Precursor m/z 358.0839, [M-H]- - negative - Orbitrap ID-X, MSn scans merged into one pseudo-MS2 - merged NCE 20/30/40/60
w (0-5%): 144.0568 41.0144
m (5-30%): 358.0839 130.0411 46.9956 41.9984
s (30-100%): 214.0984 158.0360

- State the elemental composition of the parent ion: C15H15F3N3O2S-
- Which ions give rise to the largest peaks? 214.0984 C12H12N3O-; 158.0360 C8H4N3O-; 46.9956 CH3S-
- Diagnostic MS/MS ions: 41.9984 = cyanate
- Assigned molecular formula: C15H16F3N3O2S
- Number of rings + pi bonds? 8
- Top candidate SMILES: CSCC(C)(C)C(=O)Nc1ccc(-c2noc(C(F)(F)F)n2)cc1
